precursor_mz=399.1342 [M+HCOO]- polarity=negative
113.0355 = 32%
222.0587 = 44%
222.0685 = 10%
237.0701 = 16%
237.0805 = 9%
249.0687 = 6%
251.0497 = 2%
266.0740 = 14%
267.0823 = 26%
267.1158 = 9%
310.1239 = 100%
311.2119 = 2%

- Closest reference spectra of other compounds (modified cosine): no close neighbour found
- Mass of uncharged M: 354.1362
- Formulas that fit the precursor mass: C15H22N4O4S (-0.5 ppm), C14H24ClFN2O5 (+0.6 ppm), C16H23N2O5P (+4.3 ppm); 76 CHNOPSFCl formulas within 10 ppm
- Molecular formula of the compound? C15H22N4O4S
- Parent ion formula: C16H23N4O6S-
- IHD? 7
- Predicted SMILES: C(C)(NC(N)=O)C(=O)N1CCc2c(cccc2S(=O)(=O)N(C)C)C1
- Name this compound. [(2S)-1-[5-(dimethylsulfamoyl)-1,2,3,4-tetrahydroisoquinolin-2-yl]-1-oxopropan-2-yl]urea
- Instrument: Bruker timsTOF Pro 2
- Which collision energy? 40 eV
- Collision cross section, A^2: 183.3
